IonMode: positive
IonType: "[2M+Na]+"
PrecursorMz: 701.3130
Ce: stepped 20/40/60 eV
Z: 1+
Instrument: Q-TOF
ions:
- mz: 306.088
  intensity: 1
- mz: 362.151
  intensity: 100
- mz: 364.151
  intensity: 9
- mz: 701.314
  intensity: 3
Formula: C16H25N3O3S
